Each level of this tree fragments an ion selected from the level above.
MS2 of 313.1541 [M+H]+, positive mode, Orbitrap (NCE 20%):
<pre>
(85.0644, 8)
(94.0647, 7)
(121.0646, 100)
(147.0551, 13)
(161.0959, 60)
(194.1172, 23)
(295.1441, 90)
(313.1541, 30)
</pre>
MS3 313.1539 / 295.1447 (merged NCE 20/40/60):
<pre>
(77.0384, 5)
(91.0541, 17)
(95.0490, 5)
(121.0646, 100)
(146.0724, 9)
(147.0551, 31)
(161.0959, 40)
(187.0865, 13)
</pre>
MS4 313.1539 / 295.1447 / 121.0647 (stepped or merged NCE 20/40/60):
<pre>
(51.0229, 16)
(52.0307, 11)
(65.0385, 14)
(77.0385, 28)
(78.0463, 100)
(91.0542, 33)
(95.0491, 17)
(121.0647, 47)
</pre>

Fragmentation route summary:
C18H21N2O3+, minus H2O gives C18H19N2O2+, minus C10H10N2O gives C8H9O+
Formula	C18H20N2O3
Smiles	COc1ccc(CC(C)(O)CNc2nc3ccccc3o2)cc1
